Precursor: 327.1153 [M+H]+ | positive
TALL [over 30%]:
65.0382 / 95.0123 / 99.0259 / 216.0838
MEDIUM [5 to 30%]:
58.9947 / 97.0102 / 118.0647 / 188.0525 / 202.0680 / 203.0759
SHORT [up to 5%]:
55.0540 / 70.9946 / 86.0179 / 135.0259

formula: C18H18N2O2S
fragments: 216.0838 C13H14NS+; 203.0759 C12H13NS+; 202.0680 C12H12NS+; 188.0525 C11H10NS+; 97.0102 C5H5S+; 95.0123 C5H3O2+
groups: amide, benzene ring, furan, thiazole
smiles: Cc1nc(-c2cccc(C)c2)sc1CCNC(=O)c1ccco1
instrument: Orbitrap ID-X
collision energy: 60% (normalized)
